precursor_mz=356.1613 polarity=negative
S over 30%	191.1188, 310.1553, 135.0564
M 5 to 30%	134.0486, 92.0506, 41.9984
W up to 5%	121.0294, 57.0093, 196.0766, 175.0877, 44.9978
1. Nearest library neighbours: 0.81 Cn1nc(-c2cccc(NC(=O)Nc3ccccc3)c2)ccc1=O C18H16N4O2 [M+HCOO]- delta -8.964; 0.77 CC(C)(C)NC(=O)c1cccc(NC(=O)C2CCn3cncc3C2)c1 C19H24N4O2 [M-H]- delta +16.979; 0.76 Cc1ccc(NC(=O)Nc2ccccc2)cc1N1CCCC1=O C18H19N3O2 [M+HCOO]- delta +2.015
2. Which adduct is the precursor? [M+HCOO]-
3. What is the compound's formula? C18H21N3O2
4. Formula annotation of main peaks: 310.1553 C18H20N3O2-, 191.1188 C11H15N2O-, 135.0564 C7H7N2O-, 134.0486 C7H6N2O-, 92.0506 C6H6N-
5. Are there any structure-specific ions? 41.9984 = cyanate
6. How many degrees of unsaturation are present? 10
7. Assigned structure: CC(C)(C)N(NC(=O)Nc1ccccc1)C(=O)c1ccccc1
8. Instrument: Orbitrap ID-X, MSn scans merged into one pseudo-MS2
9. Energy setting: merged NCE 15/20/40/60
